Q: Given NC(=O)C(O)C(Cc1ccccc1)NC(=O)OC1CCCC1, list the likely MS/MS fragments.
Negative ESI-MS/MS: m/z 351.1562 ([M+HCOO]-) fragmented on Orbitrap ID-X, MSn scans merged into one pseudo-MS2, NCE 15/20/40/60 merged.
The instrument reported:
41.998 999 CNO-
44.998 159 CHO2-
131.050 51 C9H7O-
133.066 51 C9H9O-
176.071 165 C10H10NO2-
219.077 803 C11H11N2O3-
